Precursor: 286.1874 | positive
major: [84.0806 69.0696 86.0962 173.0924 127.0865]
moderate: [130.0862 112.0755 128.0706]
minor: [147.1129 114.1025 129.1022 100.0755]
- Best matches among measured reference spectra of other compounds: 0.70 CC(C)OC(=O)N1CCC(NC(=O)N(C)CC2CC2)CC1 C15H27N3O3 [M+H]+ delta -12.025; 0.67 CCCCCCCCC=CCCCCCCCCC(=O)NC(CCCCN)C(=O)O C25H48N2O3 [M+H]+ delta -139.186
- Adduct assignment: [M+H]+
- MolecularFormula: C12H23N5O3
- Groups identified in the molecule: carboxylic acid, primary amine, urea
- SMILES: CC1(CCCNC(=O)NCCCCC(N)C(=O)O)N=N1
- Any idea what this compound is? DiZPK
- Instrument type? Orbitrap ID-X
- Energy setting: 20% (normalized)
